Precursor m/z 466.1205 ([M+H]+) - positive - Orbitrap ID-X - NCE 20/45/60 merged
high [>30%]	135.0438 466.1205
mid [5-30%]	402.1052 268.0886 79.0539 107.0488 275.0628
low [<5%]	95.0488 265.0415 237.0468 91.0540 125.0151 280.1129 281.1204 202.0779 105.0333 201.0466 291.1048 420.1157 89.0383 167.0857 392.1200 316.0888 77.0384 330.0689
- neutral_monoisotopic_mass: 465.1132
- Precursor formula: C29H21ClNO3+
- Annotate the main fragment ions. 402.1052 C28H17ClN+, 135.0438 C8H7O2+, 79.0539 C6H7+
- Give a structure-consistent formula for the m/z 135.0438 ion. C8H7O2+
- Loss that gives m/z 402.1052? CH4O3
- Can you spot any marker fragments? 125.0151 = chlorobenzyl; 105.0333 = benzoyl; 91.0540 = benzyl/tropylium
- Proposed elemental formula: C29H20ClNO3
- What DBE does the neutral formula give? 20
- Identify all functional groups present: carboxylic acid, lactam, benzene ring, aryl chloride
- What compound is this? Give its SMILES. O=C(O)c1cccc(CN2C(=O)C(=C(c3ccccc3)c3ccc(Cl)cc3)c3ccccc32)c1
